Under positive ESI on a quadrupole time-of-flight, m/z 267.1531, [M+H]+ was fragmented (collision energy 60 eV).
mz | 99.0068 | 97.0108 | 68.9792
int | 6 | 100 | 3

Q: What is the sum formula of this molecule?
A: C14H22N2OS
Q: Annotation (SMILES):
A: CCCC(=O)NC1CCCN(Cc2cccs2)C1
